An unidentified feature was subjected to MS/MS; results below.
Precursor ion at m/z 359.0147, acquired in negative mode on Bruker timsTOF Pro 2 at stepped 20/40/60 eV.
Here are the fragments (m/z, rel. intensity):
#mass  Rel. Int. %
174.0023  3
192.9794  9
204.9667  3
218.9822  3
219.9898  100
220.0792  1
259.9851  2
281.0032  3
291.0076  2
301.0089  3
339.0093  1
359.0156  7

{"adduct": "[M-H]-", "formula": "C14H11F3N2O2S2", "groups": "amide, benzene ring, thiophene, thiazole, trifluoromethyl", "smiles": "c1cc2c(OCC(=O)NCC(F)(F)F)cc3sc(C)nc3c2s1"}
